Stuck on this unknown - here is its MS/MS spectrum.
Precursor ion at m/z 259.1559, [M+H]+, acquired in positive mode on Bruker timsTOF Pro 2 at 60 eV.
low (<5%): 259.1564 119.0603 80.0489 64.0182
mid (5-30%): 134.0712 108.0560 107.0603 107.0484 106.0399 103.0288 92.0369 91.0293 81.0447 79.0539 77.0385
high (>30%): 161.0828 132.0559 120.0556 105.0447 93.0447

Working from [M+H]+: M = 259.1559 - 1.0073 = 258.1486 Da.
A 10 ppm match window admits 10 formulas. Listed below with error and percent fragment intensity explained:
C14H18N4O +2.2 ppm, 100%
C12H23N2O2P -4.2 ppm, 49%
C7H15FN10 +8.2 ppm, 74%
We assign C14H18N4O, which fits the MS/MS peaks best (+2.2 ppm; RDBE = 8).
Candidate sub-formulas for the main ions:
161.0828 C8H9N4+, loss of C6H10O
134.0712 C7H8N3+, loss of C7H11NO
132.0559 C7H6N3+, loss of C7H13NO
120.0556 C6H6N3+, loss of C8H13NO
107.0484 C7H7O+, loss of C7H12N4
79.0539 C6H7+, loss of C8H12N4O
77.0385 C6H5+, loss of C8H14N4O
For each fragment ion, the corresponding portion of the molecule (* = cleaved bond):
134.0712 *c1nc(C)nc2[nH]ccc12
132.0559 *c1nc(C)nc2[nH]ccc12
120.0556 *c1nc(*)c2cc[nH]c2n1
Our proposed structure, Cc1nc(N2CCC3(CCOC3)C2)c2cc[nH]c2n1, matches the formula C14H18N4O.
